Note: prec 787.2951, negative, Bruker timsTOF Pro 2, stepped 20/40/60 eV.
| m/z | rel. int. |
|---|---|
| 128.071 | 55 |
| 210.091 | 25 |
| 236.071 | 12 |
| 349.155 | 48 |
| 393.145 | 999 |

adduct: [2M-H]-
neutral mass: 394.1529
formula: C22H22N2O5
fragments: 393.145 C22H21N2O5-, 349.155 C21H21N2O3-, 128.071 C6H10NO2-
rdbe: 13
groups: carboxylic acid; amide; benzene ring; piperidine
name: 1-({[3-(2,3-dihydro-1-benzofuran-5-yl)phenyl]carbamoyl}carbonyl)piperidine-4-carboxylic acid
smiles: O=C(Nc1cccc(-c2ccc3c(c2)CCO3)c1)C(=O)N1CCC(C(=O)O)CC1
